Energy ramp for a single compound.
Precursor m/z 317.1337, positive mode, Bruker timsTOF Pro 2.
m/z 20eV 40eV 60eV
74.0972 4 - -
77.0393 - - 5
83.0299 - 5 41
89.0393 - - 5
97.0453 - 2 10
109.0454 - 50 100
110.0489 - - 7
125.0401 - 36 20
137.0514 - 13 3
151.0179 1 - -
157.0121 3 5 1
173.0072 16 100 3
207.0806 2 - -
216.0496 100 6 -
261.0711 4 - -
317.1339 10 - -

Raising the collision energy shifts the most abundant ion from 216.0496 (C9H11FNO2S+) to 109.0454 (C7H6F+).
ADDUCT: [M+H]+
FRAGMENTS: 216.0496 C9H11FNO2S+; 173.0072 C7H6FO2S+; 109.0454 C7H6F+
FORMULA: C14H21FN2O3S
SMILES: CCC(C)NC(=O)C(C)NS(=O)(=O)c1ccc(C)cc1F
NAME: N-(butan-2-yl)-2-(2-fluoro-4-methylbenzenesulfonamido)propanamide
